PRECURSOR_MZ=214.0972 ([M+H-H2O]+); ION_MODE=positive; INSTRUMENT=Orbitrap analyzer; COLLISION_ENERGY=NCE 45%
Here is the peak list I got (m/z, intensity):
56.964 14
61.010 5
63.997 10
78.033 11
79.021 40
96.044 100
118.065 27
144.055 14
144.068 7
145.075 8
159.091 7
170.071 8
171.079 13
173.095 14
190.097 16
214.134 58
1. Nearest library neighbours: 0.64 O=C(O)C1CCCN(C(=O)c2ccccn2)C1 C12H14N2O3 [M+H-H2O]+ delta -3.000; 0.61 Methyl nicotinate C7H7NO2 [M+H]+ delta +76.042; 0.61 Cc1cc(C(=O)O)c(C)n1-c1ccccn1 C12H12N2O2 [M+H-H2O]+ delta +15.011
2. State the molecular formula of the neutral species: C12H13N3O2
3. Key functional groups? carboxylic acid; pyridine; pyrazole
4. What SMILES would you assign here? CC(C)c1cc(C(=O)O)nn1-c1ccccn1
